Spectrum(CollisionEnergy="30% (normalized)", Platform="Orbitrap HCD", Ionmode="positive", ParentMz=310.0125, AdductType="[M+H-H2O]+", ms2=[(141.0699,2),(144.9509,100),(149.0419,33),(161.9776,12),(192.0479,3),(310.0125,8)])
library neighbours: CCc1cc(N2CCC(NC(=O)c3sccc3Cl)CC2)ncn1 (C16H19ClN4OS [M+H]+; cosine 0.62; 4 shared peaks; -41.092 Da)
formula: C14H14ClNO2S2
precursor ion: C14H13ClNOS2+
fragments: 161.9776 C5H5ClNOS+; 149.0419 C9H9S+; 144.9509 C5H2ClOS+
groups: amide, alcohol, thiophene, aryl chloride
smiles: O=C(NCC1(O)CCCc2sccc21)c1ccc(Cl)s1
